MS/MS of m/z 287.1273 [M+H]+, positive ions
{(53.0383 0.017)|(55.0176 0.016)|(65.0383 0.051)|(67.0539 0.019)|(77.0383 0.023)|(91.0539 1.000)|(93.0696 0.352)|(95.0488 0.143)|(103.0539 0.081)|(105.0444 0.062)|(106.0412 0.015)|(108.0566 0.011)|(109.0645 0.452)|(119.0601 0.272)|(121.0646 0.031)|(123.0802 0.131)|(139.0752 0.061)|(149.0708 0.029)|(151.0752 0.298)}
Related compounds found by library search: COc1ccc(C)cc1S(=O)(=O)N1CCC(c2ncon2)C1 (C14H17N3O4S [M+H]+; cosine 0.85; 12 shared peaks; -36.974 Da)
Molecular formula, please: C17H18O4
MS2 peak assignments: 151.0752 C9H11O2+, 139.0752 C8H11O2+, 123.0802 C8H11O+, 109.0645 C7H9O+, 103.0539 C8H7+, 95.0488 C6H7O+, 93.0696 C7H9+, 91.0539 C7H7+
Name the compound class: Linear 1,3-diarylpropanoids
Structure, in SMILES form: COc1cccc(OC)c1CCC(=O)c1ccc(O)cc1
Any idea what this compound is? Cochinchinenin A
MS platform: Orbitrap ID-X
Which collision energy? NCE 60%
